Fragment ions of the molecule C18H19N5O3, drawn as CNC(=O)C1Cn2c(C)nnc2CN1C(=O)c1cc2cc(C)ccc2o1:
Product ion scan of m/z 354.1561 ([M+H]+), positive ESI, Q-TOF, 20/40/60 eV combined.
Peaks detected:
LARGE, 30-100%	159.0449 / 354.1569
MEDIUM, 5-30%	96.0561 / 103.0548 / 295.1204 / 323.1150
SMALL, 0-5%	77.0395 / 145.0658 / 172.0761 / 200.0714 / 216.0661 / 228.0669 / 254.0932 / 259.1090
Collision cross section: 188.1
